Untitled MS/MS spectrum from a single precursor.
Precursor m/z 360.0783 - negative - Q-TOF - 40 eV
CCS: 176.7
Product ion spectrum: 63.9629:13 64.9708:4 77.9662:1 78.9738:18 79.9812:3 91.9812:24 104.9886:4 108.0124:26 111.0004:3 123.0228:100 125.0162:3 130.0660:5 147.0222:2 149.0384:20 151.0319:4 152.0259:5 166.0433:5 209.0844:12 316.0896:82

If [M-H]- is correct, the neutral compound is 360.0783 + 1.0073 = 361.0856 Da.
Elemental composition C14H20ClN3O4S (-2.0 ppm, RDBE 6), picked from 116 formulas within 10 ppm.
The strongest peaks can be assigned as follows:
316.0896 C13H19ClN3O2S-, loss of carbon dioxide (CO2)
209.0844 C11H14ClN2-, loss of C3H5NO4S
149.0384 C4H9N2O2S-, loss of C10H10ClNO2
130.0660 C9H8N-, loss of C5H11ClN2O4S
123.0228 C2H7N2O2S-, loss of C12H12ClNO2
108.0124 C2H6NO2S-, loss of C12H13ClN2O2
91.9812 CH2NO2S-, loss of C13H17ClN2O2
78.9738 HNO2S-, loss of C14H18ClN2O2
63.9629 O2S-, loss of C14H19ClN3O2
Proposed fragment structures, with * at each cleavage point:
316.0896 *c1cccc(Cl)c1CN1CCN(S(=O)(=O)N(C)C)CC1
209.0844 *c1cccc(Cl)c1CN1CCN(*)CC1
123.0228 *N(*)S(=O)(=O)N(C)C
108.0124 *S(=O)(=O)N(C)C
Identified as 3-chloro-2-{[4-(dimethylsulfamoyl)piperazin-1-yl]methyl}benzoic acid (C14H20ClN3O4S); SMILES: CN(C)S(=O)(=O)N1CCN(Cc2c(Cl)cccc2C(=O)O)CC1
